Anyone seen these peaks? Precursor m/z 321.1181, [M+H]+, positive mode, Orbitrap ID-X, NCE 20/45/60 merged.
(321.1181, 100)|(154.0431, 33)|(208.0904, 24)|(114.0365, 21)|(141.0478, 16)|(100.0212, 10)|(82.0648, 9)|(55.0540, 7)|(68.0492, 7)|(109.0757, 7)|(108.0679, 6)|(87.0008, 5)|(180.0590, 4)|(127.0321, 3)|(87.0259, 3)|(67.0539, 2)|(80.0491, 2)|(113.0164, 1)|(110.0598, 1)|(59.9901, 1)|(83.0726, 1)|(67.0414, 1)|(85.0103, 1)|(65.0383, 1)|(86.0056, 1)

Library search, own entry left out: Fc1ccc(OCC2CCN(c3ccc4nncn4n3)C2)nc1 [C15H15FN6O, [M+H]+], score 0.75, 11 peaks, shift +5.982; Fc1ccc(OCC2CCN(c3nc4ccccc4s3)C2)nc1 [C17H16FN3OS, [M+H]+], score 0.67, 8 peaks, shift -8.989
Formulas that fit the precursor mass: C9H16F4N4O4 (+0.2 ppm), C15H17FN4OS (+0.4 ppm), C9H17ClN8O3 (-1.2 ppm), C14H19ClF2N2O2 (+1.6 ppm), C19H22Cl2 (+3.0 ppm); 29 CHNOPSFCl formulas within 5 ppm
Elemental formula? C15H17FN4OS
Assign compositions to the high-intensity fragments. 208.0904 C10H14N3S+; 180.0590 C8H10N3S+; 154.0431 C6H8N3S+; 127.0321 C5H7N2S+; 87.0008 C2H3N2S+; 82.0648 C5H8N+; 68.0492 C4H6N+; 55.0540 C4H7+
Structural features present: pyridine; pyrrolidine; aryl fluoride
Proposed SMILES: Fc1ccc(OCC2CCN(c3nc(C4CC4)ns3)C2)nc1
